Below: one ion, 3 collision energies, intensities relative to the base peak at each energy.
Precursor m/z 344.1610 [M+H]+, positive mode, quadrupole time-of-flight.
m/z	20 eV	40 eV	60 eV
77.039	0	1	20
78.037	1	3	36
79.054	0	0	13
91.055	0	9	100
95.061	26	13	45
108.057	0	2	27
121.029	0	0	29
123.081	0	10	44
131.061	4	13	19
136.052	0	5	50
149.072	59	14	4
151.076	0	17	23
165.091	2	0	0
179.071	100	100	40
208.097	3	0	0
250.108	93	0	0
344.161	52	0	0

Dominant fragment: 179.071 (C10H11O3+) at low energy, 91.055 (C7H7+) at high energy.
{"fragments": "250.108 C13H16NO4+; 179.071 C10H11O3+; 151.076 C9H11O2+; 149.072 C8H9N2O+; 131.061 C8H7N2+; 123.081 C8H11O+; 95.061 C5H7N2+; 91.055 C7H7+", "formula": "C18H21N3O4", "smiles": "COc1cc(C(=O)NCCC(=O)Nc2ccccn2)cc(OC)c1C", "name": "3-[(3,5-dimethoxy-4-methylphenyl)formamido]-N-(pyridin-2-yl)propanamide"}
